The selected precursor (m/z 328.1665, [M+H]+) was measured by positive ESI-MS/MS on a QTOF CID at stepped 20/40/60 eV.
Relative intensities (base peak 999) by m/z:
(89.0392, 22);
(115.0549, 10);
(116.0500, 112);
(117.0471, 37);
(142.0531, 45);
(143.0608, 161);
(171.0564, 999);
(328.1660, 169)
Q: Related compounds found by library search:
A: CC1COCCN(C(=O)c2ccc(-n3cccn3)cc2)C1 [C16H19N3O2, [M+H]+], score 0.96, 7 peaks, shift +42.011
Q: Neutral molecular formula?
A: C18H21N3O3
Q: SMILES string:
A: O=C(O)CCC1CCCN(C(=O)c2ccc(-n3cccn3)cc2)C1
